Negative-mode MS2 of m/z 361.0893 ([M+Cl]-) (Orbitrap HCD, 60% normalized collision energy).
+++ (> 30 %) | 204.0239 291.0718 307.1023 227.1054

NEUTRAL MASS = 326.1201
FORMULA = C17H18N4OS
SMILES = Cc1sc(-c2ccn[nH]2)cc1NC(=O)c1cccc(N(C)C)c1
NAME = 3-(DIMETHYLAMINO)-N-[2-METHYL-5-(1H-PYRAZOL-5-YL)THIOPHEN-3-YL]BENZAMIDE
